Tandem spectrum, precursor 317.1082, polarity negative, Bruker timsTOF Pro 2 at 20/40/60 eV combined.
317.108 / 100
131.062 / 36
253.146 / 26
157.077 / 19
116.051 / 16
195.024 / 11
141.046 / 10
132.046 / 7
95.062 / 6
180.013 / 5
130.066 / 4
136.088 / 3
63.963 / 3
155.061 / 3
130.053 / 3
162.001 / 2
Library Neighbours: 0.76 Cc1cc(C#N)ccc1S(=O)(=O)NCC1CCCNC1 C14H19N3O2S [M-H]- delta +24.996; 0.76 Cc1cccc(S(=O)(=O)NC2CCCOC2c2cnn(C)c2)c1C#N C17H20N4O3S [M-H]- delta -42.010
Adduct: [M-H]-
Formula: C15H18N4O2S
Fragments: 195.024 C8H7N2O2S-, 116.051 C8H6N-, 95.062 C5H7N2-
Smiles: Cc1cc(C#N)ccc1S(=O)(=O)NC(C)c1cn(C)nc1C
